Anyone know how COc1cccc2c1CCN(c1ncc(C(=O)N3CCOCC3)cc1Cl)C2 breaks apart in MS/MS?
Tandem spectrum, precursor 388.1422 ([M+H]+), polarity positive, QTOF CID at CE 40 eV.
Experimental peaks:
over 30%: 135.081, 254.070
5 to 30%: 91.055, 105.070, 147.081, 155.001, 169.017, 273.079, 301.074, 356.117, 388.143
CCS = 196.0
